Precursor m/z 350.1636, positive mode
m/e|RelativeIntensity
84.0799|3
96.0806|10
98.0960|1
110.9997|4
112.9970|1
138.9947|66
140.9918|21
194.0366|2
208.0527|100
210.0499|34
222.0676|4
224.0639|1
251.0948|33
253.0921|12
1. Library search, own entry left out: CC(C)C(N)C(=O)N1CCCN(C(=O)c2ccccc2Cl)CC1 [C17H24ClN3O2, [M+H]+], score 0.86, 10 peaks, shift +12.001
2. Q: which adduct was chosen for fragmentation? [M+H]+
3. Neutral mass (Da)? 349.1557
4. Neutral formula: C18H24ClN3O2
5. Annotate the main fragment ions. 251.0948 C13H16ClN2O+; 222.0676 C12H13ClNO+; 208.0527 C11H11ClNO+; 138.9947 C7H4ClO+; 110.9997 C6H4Cl+; 96.0806 C6H10N+; 84.0799 C5H10N+
6. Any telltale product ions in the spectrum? 84.0799 = tetrahydropyridinium (piperidine type)
7. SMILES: C1CCCN1C(=O)CN1CCC(NC(=O)c2cccc(Cl)c2)CC1
8. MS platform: Bruker timsTOF Pro 2
9. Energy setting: 40 eV
10. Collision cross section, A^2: 193.0
